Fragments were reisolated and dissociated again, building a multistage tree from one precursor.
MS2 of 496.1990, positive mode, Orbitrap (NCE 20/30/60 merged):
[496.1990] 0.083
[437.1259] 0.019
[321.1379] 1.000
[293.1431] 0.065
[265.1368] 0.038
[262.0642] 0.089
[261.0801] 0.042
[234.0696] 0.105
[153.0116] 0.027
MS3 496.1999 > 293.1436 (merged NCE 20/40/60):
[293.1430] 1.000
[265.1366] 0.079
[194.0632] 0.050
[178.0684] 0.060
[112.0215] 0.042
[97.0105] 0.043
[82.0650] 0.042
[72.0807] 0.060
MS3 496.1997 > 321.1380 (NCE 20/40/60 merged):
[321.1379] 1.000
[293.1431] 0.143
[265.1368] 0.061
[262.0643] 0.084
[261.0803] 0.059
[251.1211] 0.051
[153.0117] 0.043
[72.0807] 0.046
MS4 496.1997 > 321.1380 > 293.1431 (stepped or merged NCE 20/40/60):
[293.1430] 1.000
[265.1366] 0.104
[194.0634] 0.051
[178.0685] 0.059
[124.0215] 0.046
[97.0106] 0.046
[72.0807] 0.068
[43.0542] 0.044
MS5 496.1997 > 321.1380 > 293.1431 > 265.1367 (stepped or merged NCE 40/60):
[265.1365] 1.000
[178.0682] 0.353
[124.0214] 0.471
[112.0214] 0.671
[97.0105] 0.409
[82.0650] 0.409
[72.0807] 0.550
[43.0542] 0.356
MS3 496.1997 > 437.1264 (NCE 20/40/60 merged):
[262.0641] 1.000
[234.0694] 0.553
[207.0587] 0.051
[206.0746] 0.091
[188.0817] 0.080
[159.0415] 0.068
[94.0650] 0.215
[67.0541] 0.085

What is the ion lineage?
C23H29F3N5O2S+ -(C9H8F3NO)-> C14H21N4OS+
C23H29F3N5O2S+ -(C8H8F3N)-> C15H21N4O2S+ -(CO)-> C14H21N4OS+ -(N2)-> C14H21N2OS+
C23H29F3N5O2S+ -(C3H9N)-> C20H20F3N4O2S+
Adduct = [M+H]+
Formula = C23H28F3N5O2S
Smiles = CCCNC(=O)C1CCCN(c2ccc(SCC(=O)NCc3ccc(C(F)(F)F)cc3)nn2)C1
